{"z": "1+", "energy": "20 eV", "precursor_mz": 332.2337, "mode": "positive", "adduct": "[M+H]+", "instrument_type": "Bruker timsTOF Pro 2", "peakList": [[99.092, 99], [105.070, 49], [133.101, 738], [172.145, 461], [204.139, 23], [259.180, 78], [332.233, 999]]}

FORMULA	C19H29N3O2
GROUPS	amide; tertiary amine; benzene ring; piperazine
SMILES	CCNC(=O)CN1CCN(C(=O)C(C)(C)c2ccccc2C)CC1
NAME	N-ethyl-2-{4-[2-methyl-2-(2-methylphenyl)propanoyl]piperazin-1-yl}acetamide
